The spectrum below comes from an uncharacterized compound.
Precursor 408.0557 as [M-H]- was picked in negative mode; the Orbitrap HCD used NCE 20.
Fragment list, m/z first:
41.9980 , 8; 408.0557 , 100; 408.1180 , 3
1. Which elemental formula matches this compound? C21H13ClFN3O3
2. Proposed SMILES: O=C(Cn1cccc(-c2nc(-c3ccccc3Cl)no2)c1=O)c1ccc(F)cc1
